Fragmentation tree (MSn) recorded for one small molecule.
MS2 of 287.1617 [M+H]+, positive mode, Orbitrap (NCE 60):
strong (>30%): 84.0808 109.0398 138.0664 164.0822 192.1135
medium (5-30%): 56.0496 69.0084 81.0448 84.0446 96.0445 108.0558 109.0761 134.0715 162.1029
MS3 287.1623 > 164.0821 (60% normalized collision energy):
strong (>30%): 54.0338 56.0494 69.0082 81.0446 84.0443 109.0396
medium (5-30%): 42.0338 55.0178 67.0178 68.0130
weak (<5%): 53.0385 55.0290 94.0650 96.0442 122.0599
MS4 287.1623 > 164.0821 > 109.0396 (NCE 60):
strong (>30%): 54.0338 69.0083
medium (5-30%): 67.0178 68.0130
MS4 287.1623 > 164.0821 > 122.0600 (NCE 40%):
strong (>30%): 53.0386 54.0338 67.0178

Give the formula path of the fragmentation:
C14H19N6O+ -(C6H9N3)-> C8H10N3O+ -(C3H5N)-> C5H5N2O+
C14H19N6O+ -(C6H9N3)-> C8H10N3O+ -(CH2N2)-> C7H8NO+
Q: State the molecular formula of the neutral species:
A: C14H18N6O
Q: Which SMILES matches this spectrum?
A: N1(c2nc(C)cc(=O)[nH]2)CCCC(Nc2cnccn2)C1
